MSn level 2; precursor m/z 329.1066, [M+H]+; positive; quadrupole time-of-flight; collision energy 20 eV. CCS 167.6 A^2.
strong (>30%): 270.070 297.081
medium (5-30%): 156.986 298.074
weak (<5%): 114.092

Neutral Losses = CH4O (methanol) to 297.081
Formula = C15H18ClFN2O3
Smiles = c1cc(C(=O)N2CCCC2(COC)C(=O)NC)c(Cl)cc1F
